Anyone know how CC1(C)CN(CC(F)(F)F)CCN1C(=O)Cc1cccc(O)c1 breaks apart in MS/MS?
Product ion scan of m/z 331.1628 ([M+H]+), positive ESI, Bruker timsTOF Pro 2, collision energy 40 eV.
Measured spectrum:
107.0499 (100)  178.0870 (72)[C10H12NO2+]  180.0998 (14)[C8H13F3N+]  134.0609 (13)  197.1266 (13)[C8H16F3N2+]  154.0843 (12)[C6H11F3N+]  77.0389 (5)[C6H5+]
